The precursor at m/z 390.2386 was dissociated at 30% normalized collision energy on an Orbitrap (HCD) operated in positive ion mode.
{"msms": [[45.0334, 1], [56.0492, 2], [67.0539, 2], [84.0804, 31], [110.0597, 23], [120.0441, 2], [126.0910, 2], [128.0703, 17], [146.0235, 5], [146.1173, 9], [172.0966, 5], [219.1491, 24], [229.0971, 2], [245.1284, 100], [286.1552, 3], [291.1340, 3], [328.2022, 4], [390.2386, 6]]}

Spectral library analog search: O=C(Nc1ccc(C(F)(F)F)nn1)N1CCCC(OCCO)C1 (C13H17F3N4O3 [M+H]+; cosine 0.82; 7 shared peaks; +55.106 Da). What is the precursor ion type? [M+H]+. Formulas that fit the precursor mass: C21H31N3O4 (-0.3 ppm), C15H32N7O3P (+2.3 ppm), C18H32FN3O5 (-3.3 ppm), C14H28F5N7 (-3.4 ppm), C20H34F2NO2P (+4.6 ppm); 23 CHNOPSFCl formulas within 5 ppm. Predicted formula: C21H31N3O4. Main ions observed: 245.1284 C14H17N2O2+, 219.1491 C13H19N2O+, 84.0804 C5H10N+. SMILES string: O=C(Nc1ccc(C(=O)N2CCCCCC2)cc1)N1CCC(OCCO)CC1.
